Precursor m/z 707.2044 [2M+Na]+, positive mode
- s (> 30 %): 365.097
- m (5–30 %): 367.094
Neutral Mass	342.1072
Formula	C15H22N2O3S2
Fragments	365.097 C15H22N2NaO3S2+
Instrument	Bruker timsTOF Pro 2
Collision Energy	20 eV
Ccs	255.3
